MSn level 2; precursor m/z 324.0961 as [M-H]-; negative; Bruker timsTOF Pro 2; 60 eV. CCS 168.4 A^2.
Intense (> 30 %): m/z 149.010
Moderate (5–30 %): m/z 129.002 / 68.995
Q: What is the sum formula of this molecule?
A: C15H14F3N3O2
Q: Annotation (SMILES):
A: CCc1ccccc1NC(=O)Cn1nc(C(F)(F)F)ccc1=O
